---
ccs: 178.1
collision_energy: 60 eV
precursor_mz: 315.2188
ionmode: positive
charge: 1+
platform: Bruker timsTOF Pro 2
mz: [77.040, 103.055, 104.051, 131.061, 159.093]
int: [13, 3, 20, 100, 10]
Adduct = [M+H]+
Formula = C18H26N4O
Groups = amide; tertiary amine; benzene ring; piperidine; pyrazole
Smiles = CCn1nc(CN2CCC(CC(=O)NC)CC2)c2ccccc21
